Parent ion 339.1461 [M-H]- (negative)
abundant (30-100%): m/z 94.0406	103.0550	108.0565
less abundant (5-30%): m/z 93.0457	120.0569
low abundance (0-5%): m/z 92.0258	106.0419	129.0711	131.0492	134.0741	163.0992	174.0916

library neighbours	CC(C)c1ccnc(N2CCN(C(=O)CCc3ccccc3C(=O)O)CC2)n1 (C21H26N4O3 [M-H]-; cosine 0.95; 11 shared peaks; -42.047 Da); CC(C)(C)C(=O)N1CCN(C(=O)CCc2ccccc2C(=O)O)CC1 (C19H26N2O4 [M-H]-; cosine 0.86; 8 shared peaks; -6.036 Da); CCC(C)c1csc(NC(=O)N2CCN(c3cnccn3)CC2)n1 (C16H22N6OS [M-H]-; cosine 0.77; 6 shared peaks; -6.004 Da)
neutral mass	340.1535
candidate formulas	C18H20N4O3 (-0.5 ppm), C13H21ClN8O (+2.0 ppm), C11H17FN10O2 (+4.1 ppm), C15H26F2O4S (+4.1 ppm); 49 CHNOPSFCl formulas within 10 ppm
formula	C18H20N4O3
fragments	163.0992 C8H11N4-, 131.0492 C9H7O-, 120.0569 C6H6N3-, 108.0565 C5H6N3-, 103.0550 C8H7-, 94.0406 C4H4N3-, 93.0457 C5H5N2-, 92.0258 C4H2N3-
rdbe	11
groups	carboxylic acid; amide; benzene ring; piperazine; pyrimidine
smiles	O=C(O)c1ccccc1CCC(=O)N1CCN(c2ncccn2)CC1
instrument	Bruker timsTOF Pro 2
collision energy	60 eV
ccs	186.0
